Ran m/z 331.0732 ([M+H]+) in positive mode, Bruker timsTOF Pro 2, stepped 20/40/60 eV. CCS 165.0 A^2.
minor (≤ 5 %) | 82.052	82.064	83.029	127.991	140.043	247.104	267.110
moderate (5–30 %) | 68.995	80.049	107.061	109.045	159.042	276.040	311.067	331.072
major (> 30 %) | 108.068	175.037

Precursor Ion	C14H14F3N2O2S+
Formula	C14H13F3N2O2S
Groups	benzene ring, trifluoromethyl
Smiles	Cc1cnc(CS(=O)(=O)Cc2ccc(C(F)(F)F)cc2)cn1
